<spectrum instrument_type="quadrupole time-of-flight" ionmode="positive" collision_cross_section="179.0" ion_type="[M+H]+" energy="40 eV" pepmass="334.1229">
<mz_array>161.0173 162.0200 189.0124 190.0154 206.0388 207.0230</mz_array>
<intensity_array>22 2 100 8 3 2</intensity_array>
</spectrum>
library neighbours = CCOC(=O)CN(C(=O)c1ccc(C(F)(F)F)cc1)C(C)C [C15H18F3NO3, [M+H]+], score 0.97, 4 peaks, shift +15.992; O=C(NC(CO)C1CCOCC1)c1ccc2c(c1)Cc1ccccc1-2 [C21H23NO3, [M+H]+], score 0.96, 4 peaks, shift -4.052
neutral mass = 333.1147
formula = C16H19N3O3S
fragments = 206.0388 C9H8N3OS+; 189.0124 C9H5N2OS+; 161.0173 C8H5N2S+
smiles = CCC(C)C(NC(=O)c1csc(-c2ccccn2)n1)C(=O)OC
